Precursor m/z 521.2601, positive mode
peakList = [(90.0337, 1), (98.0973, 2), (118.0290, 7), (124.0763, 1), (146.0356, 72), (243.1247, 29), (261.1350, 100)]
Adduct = [2M+H]+
Formula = C13H16N4O2
Fragments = 261.1350 C13H17N4O2+, 243.1247 C13H15N4O+, 146.0356 C7H4N3O+
Smiles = c12ccc(C(=O)N3CCC(O)(CC)C3)cc1nn[nH]2
Instrument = Bruker timsTOF Pro 2
Collision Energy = 20/40/60 eV combined
Ccs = 228.3
